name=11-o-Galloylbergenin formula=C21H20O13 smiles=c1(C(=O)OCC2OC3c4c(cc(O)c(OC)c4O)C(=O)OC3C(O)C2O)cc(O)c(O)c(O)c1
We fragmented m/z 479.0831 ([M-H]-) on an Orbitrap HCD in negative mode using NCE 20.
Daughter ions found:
peak 479.0818 / 1.000, peak 193.0130 / 0.296, peak 271.0443 / 0.058, peak 313.0551 / 0.056, peak 327.0707 / 0.036,
peak 207.0287 / 0.027
